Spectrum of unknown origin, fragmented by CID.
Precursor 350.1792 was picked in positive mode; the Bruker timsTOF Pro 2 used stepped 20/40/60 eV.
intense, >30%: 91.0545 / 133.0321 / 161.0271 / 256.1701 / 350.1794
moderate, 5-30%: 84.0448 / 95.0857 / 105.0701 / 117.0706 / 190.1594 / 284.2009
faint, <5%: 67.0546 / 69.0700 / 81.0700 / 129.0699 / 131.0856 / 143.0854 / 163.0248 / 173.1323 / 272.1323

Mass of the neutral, [M+H]+ basis: 350.1792 - 1.0073 = 349.1719 Da
Accurate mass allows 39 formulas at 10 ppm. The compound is C19H27NO3S (+2.2 ppm, 7 rings plus double bonds).
The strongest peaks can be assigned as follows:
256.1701 C17H22NO+, loss of C2H6O2S
190.1594 C13H20N+, loss of C6H8O3S
161.0271 C6H9O3S+, loss of C13H19N
133.0321 C5H9O2S+, loss of C14H19NO
105.0701 C8H9+, loss of C11H19NO3S
91.0545 C7H7+, loss of C12H21NO3S; benzyl/tropylium
84.0448 C4H6NO+, loss of C15H22O2S
Substructure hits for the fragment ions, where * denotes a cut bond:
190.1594 *NCC1CCC(c2ccccc2)CC1
161.0271 *C(=O)CC1CCS(=O)(=O)C1
133.0321 *CC1CCS(=O)(=O)C1
91.0545 *C(*)c1ccccc1
Name: 2-(1,1-dioxo-1lambda6-thiolan-3-yl)-N-[(4-phenylcyclohexyl)methyl]acetamide; Formula: C19H27NO3S; SMILES: O=C(CC1CCS(=O)(=O)C1)NCC1CCC(c2ccccc2)CC1
